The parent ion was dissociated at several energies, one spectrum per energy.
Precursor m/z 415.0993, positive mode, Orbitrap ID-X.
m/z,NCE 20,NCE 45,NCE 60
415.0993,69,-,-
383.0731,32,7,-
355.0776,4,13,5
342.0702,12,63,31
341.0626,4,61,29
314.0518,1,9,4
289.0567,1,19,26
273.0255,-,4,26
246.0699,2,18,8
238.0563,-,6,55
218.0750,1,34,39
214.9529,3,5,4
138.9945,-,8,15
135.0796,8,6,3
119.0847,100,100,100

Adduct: [M+H]+
Fragments: 383.0731 C19H16ClN4OS+, 355.0776 C18H16ClN4S+, 341.0626 C17H14ClN4S+, 246.0699 C12H12N3OS+, 218.0750 C11H12N3S+
Formula: C20H19ClN4O2S
Smiles: COC(=O)CC1N=C(c2ccc(Cl)cc2)c2c(sc(C)c2C)-n2c(C)nnc21
